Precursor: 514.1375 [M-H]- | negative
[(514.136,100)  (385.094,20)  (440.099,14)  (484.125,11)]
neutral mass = 515.1450
candidate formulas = C21H24F3N5O5S (-0.5 ppm), C22H31ClF4NO2PS (+1.9 ppm), C20H28ClFN7O2PS (+2.4 ppm), C18H26ClN9O5S (-3.6 ppm), C26H21F4N3O4 (-4.0 ppm); 222 CHNOPSFCl formulas within 5 ppm
formula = C21H24F3N5O5S
precursor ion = C21H23F3N5O5S-
smiles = Cc1[nH]nc(C(F)(F)F)c1Cc1sc2c(c1C(=O)N1CC(C)(O)CO1)c(=O)n(C)c(=O)n2C(C)C
instrument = Orbitrap ID-X
collision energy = 20% (normalized)
